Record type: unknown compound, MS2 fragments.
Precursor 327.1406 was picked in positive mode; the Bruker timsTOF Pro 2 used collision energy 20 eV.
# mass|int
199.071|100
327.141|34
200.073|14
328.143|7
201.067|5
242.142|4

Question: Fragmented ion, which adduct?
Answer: [M+H]+
Question: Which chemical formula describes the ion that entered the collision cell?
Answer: C13H20FN6OS+
Question: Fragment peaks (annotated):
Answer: 242.142 C10H17FN5O+, 199.071 C9H12FN2S+
Question: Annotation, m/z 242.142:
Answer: C10H17FN5O+
Question: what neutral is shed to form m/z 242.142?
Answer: C3H3NS
Question: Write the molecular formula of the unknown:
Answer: C13H19FN6OS
Question: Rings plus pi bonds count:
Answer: 7
Question: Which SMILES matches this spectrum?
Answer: CN(Cc1nc(=O)[nH][nH]1)CC1CC(F)CN1Cc1nccs1
